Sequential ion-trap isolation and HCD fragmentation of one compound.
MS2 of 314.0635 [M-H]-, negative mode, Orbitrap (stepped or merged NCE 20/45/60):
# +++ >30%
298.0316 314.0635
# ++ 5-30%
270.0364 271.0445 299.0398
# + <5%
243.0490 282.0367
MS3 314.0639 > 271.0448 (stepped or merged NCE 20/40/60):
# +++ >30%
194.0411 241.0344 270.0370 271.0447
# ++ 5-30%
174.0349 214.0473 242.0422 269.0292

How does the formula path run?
C17H10F2NO3- -(C2H3O)-> C15H7F2NO2-
FORMULA	C17H11F2NO3
SMILES	COc1ccc(C(=O)c2c[nH]c3cc(F)c(F)cc3c2=O)cc1
